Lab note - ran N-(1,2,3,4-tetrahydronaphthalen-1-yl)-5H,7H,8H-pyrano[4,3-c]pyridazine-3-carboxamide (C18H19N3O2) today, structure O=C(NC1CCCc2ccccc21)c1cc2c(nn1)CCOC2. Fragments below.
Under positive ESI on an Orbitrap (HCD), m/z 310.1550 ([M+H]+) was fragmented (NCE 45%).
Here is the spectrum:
strong (>30%): 131.0853 [C10H11+] 180.0766 [C8H10N3O2+]
medium (5-30%): 150.0659 [C7H8N3O+] 91.0539 [C7H7+]
weak (<5%): 107.0601 [C6H7N2+] 77.0382 [C6H5+]
